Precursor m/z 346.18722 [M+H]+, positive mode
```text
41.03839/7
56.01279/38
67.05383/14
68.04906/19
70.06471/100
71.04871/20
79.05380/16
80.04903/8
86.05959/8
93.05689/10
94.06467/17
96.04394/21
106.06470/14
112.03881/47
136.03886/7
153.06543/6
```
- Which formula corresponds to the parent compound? C17H23N5O3
- Write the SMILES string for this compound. CCOc1ccccc1NC(=O)N1CCC(n2cc(COC)nn2)C1
- Which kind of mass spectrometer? Orbitrap ID-X
- Collision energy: 60% (normalized)
